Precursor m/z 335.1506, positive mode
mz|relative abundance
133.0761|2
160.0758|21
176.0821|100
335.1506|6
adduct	[M+H]+
neutral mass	334.1430
formula	C19H18N4O2
fragments	176.0821 C9H10N3O+, 160.0758 C10H10NO+
smiles	Cc1ccc2ncc(C(=O)NC(C)c3ccc4c(c3)CC(=O)N4)n2c1
name	6-methyl-N-[1-(2-oxo-2,3-dihydro-1H-indol-5-yl)ethyl]imidazo[1,2-a]pyridine-3-carboxamide
instrument	Orbitrap ID-X
collision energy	30% (normalized)
